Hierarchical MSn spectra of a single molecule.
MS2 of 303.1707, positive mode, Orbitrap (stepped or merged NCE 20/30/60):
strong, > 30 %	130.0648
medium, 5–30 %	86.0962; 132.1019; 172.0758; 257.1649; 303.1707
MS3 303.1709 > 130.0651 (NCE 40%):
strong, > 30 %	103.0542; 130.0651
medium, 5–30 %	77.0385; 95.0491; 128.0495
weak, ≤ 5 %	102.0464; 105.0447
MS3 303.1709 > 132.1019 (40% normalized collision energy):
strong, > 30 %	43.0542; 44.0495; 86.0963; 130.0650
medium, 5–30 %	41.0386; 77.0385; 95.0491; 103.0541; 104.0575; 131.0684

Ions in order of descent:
C17H23N2O3+ -(C8H15NO3)-> C9H8N+
C17H23N2O3+ -(C11H9NO)-> C6H14NO2+
1. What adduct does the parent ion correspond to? [M+H]+
2. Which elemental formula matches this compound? C17H22N2O3
3. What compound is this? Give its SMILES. CC(C)CC(NC(=O)CCn1ccc2ccccc21)C(=O)O
